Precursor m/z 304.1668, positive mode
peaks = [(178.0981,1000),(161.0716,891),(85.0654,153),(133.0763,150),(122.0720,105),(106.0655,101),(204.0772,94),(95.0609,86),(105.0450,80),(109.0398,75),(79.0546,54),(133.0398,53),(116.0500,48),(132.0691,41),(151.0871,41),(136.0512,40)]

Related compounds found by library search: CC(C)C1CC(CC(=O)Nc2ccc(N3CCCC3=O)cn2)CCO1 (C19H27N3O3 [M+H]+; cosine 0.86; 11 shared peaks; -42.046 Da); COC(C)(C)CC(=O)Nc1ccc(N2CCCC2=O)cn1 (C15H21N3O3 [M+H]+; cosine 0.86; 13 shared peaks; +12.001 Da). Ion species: [M+H]+. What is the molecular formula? C16H21N3O3. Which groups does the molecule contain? amide; lactam; pyridine. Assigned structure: O=C(CC1CCCCO1)Nc1ccc(N2CCCC2=O)cn1. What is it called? 2-(oxan-2-yl)-N-[5-(2-oxopyrrolidin-1-yl)pyridin-2-yl]acetamide. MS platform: Bruker timsTOF Pro 2. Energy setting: 60 eV.
